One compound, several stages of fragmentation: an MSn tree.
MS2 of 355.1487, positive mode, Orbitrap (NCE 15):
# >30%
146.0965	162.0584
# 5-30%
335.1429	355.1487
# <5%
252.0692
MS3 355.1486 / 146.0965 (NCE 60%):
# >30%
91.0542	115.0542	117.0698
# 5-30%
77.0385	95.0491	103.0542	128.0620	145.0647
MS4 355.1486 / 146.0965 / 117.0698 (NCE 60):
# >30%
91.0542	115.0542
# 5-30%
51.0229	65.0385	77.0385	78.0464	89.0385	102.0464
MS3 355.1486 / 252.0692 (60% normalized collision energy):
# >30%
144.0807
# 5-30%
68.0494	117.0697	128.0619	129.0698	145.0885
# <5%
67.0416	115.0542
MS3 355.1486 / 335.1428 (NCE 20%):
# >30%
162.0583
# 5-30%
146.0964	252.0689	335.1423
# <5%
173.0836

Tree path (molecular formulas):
C17H24FN2O3S+, minus C7H12FNO3S gives C10H12N+, minus CH3N gives C9H9+
C17H24FN2O3S+, minus FH gives C17H23N2O3S+
Adduct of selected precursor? [M+H]+. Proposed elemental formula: C17H23FN2O3S. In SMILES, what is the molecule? c1ccc(C2(F)CCN(C(=O)C3CCCCN3S(C)(=O)=O)C2)cc1.
